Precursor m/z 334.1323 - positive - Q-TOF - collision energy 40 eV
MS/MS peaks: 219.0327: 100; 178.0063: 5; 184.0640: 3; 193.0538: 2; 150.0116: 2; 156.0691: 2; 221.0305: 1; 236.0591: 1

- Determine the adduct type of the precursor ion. [M+H]+
- Write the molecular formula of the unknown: C17H20ClN3O2
- Label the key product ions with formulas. 219.0327 C11H8ClN2O+
- Unsaturation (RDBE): 9
- Annotation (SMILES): COCC(NC(=O)c1cn(C)nc1-c1ccccc1Cl)C1CC1
